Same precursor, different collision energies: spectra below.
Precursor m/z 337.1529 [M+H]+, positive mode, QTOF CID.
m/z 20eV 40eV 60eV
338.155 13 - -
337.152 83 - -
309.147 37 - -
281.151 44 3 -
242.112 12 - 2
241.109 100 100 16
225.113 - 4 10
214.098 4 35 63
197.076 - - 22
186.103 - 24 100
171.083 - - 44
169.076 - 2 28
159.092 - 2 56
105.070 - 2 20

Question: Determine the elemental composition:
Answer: C16H16N8O
Question: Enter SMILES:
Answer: Cc1cc(C)cc(-n2ncc3c(=O)n(Cc4nnn(C)n4)cnc32)c1
